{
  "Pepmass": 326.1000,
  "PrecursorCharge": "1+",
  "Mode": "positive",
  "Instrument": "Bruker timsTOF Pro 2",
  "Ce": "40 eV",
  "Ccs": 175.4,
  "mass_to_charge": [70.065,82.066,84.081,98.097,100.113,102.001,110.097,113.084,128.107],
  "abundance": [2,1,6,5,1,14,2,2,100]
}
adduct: [M+H]+
neutral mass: 325.0919
formula: C14H19N3O2S2
fragments: 128.107 C7H14NO+; 98.097 C6H12N+; 84.081 C5H10N+
smiles: Cc1ccsc1-c1nnc(SCCN2CCOC(C)C2)o1
name: 2-methyl-4-(2-{[5-(3-methylthiophen-2-yl)-1,3,4-oxadiazol-2-yl]sulfanyl}ethyl)morpholine
